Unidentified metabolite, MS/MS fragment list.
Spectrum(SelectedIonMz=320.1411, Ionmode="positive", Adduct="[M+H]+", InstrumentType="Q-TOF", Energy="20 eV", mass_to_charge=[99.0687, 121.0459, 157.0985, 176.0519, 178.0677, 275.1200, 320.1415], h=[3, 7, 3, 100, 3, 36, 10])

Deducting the [M+H]+ adduct from the precursor gives 320.1411 - 1.0073 = 319.1338 Da.
Taking C16H18FN3O3 from the 43 candidates at 10 ppm (+1.9 ppm error, RDBE 9).
Fragments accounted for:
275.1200 C15H16FN2O2+, loss of formamide (or NH3 + CO) (CH3NO)
178.0677 C10H9FNO+, loss of C6H10N2O2
176.0519 C10H7FNO+, loss of C6H12N2O2
Correct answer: CC1OCCN(Cc2ncc(-c3ccc(F)cc3)o2)C1C(N)=O with formula C16H18FN3O3
